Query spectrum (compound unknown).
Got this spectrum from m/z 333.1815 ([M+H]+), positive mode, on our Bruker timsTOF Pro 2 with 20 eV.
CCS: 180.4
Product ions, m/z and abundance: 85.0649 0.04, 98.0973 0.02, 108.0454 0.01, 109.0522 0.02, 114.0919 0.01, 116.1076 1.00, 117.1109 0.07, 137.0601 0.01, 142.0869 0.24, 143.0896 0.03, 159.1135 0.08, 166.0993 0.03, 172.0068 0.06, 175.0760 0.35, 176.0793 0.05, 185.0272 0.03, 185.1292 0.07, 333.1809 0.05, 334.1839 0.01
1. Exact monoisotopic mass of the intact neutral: 332.1736
2. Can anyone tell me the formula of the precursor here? C18H25N2O4+
3. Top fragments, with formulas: 175.0760 C11H11O2+, 142.0869 C7H12NO2+, 116.1076 C6H14NO+
4. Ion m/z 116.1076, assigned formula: C6H14NO+
5. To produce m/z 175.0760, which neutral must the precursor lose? C7H14N2O2
6. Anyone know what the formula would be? C18H24N2O4
7. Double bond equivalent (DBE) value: 8
8. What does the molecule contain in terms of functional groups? methoxy; urea; benzene ring; furan
9. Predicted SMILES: COc1cccc2cc(C(C)NC(=O)N(C)CC3CCCO3)oc12
